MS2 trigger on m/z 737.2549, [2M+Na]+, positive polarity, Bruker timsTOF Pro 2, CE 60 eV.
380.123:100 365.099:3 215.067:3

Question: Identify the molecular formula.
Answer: C18H19N3O5
Question: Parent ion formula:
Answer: C36H38N6NaO10+
Question: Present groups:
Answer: amide, methoxy, benzene ring, pyrrolidine
Question: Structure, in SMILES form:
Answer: COc1ccc(OC)c(C(=O)N2CC3CC2C3c2ocnc2C(N)=O)c1
Question: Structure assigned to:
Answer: 5-[2-(2,5-dimethoxybenzoyl)-2-azabicyclo[2.1.1]hexan-5-yl]-1,3-oxazole-4-carboxamide
